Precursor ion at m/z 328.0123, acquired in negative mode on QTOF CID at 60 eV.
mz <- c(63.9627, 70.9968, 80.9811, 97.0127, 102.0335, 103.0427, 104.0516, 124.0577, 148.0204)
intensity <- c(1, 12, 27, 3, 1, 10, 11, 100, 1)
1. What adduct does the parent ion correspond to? [M-H]-
2. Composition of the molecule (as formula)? C13H12FNO4S2
3. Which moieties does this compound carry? carboxylic acid, aniline nitrogen, sulfonamide, benzene ring, thiophene, aryl fluoride
4. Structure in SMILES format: Cc1ccc(NS(=O)(=O)c2cc(C)c(C(=O)O)s2)c(F)c1
